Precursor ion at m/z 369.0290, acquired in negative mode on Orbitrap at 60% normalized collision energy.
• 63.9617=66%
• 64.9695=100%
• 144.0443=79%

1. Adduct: [M+Cl]-
2. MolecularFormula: C13H13F3N2O3S
3. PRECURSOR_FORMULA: C13H13ClF3N2O3S-
4. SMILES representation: O=S(=O)(CCC(F)(F)F)NCc1cncc(-c2ccco2)c1
